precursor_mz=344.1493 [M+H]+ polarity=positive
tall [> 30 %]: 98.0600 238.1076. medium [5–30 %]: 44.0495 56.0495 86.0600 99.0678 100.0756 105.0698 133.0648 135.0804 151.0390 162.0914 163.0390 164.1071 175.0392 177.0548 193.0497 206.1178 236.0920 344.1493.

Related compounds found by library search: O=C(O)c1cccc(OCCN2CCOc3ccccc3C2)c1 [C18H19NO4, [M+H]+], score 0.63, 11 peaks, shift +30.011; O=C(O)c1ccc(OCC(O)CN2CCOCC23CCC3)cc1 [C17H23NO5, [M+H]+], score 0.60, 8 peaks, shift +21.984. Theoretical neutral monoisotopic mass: 343.1420. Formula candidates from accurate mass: C15H17F4N5 (0.0 ppm), C19H21NO5 (+0.1 ppm), C14H22ClN5O3 (+2.6 ppm), C14H30ClNO2S2 (+4.0 ppm); 25 CHNOPSFCl formulas within 5 ppm. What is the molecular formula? C19H21NO5. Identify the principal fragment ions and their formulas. 238.1076 C12H16NO4+, 236.0920 C12H14NO4+, 98.0600 C5H8NO+. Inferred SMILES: O=C(O)c1ccc(OCC(O)CN2CCOc3ccccc3C2)cc1. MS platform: Orbitrap ID-X. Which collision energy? NCE 30.
